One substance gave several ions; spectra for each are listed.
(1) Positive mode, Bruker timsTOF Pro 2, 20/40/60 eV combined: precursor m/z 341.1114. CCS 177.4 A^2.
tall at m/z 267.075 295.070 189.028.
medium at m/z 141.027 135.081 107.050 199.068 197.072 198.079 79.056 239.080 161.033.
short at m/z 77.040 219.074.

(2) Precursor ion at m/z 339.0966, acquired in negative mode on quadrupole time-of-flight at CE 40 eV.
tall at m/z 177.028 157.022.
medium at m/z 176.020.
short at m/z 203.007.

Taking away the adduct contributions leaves 340.1041 from 341.1114 as [M+H]+; 340.1039 from 339.0966 as [M-H]-.
Formula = C16H15F3N2O3
Fragments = from the [M+H]+ precursor, 295.070 C14H10F3N2O2+; 267.075 C13H10F3N2O+; 198.079 C12H10N2O+; 189.028 C7H4F3N2O+; 161.033 C6H4F3N2+
Smiles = CCOC(C(=O)Nc1cc(C(F)(F)F)c[nH]c1=O)c1ccccc1
